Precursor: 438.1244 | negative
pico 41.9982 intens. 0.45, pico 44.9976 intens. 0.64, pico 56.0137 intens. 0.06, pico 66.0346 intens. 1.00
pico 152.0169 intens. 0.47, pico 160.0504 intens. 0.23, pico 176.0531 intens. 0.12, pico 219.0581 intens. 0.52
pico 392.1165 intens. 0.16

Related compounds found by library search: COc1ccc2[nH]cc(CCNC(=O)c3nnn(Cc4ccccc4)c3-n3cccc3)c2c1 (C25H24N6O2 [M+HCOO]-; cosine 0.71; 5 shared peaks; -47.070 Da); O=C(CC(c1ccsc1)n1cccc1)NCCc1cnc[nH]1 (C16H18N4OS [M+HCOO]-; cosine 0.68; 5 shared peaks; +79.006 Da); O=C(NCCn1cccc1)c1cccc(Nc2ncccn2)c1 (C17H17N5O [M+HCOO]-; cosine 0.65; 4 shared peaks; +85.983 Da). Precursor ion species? [M+HCOO]-. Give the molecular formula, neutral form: C20H19N5O2S. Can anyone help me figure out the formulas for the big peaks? 176.0531 C10H10NS-; 152.0169 C7H6NOS-; 66.0346 C4H4N-; 56.0137 C2H2NO-; 41.9982 CNO-. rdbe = 14. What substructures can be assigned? amide; pyridine; thiophene. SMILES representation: O=C(CC(c1ccsc1)n1cccc1)NCCc1nc(-c2ccccn2)no1. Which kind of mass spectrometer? Orbitrap ID-X, MSn scans merged into one pseudo-MS2. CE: NCE 15/20/40/60 merged.
